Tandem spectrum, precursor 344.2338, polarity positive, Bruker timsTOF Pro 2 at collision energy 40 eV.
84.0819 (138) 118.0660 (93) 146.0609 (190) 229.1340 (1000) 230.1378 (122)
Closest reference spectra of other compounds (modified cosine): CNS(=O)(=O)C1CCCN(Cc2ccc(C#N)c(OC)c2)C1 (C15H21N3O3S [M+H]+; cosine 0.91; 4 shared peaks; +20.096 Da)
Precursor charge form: [M+H]+
MONOISOTOPIC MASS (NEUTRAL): 343.2260
Formulas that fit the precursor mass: C13H29N9S (-0.4 ppm), C15H32F3N3S (-1.1 ppm), C20H29N3O2 (+1.6 ppm); 21 CHNOPSFCl formulas within 10 ppm
Candidate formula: C20H29N3O2
Peak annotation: 229.1340 C14H17N2O+, 146.0609 C9H8NO+, 118.0660 C8H8N+, 84.0819 C5H10N+
What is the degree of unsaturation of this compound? 8
Resolved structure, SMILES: CC1CN(CC2CCCN2C(=O)C2CC2c2cccnc2)CC(C)O1
